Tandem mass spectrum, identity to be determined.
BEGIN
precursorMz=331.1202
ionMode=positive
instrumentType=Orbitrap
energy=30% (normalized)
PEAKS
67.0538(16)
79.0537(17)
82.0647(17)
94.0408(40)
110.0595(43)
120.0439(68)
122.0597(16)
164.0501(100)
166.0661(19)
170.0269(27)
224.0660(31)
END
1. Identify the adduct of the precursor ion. [M+H]+
2. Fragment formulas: 120.0439 C7H6NO+; 79.0537 C6H7+; 67.0538 C5H7+
3. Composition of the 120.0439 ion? C7H6NO+
4. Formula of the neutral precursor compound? C16H15FN4O3
5. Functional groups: amide; alcohol; benzene ring; furan; aryl fluoride
6. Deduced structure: Cc1c(F)cccc1NC(=O)c1cn(CC(O)c2ccco2)nn1
